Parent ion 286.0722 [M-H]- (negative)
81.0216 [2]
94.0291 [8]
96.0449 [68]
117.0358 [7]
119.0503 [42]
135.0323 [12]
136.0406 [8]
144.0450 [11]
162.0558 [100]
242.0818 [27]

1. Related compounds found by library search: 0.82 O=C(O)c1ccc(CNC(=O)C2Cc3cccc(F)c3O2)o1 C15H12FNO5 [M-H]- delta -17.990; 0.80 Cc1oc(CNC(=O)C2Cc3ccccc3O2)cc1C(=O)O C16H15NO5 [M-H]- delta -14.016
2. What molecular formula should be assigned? C15H13NO5
3. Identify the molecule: 5-{[(2,3-dihydro-1-benzofuran-2-yl)formamido]methyl}furan-2-carboxylic acid
4. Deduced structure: O=C(O)c1ccc(CNC(=O)C2Cc3ccccc3O2)o1
5. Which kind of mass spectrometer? Bruker timsTOF Pro 2
6. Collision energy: 20/40/60 eV combined
7. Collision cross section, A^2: 176.7
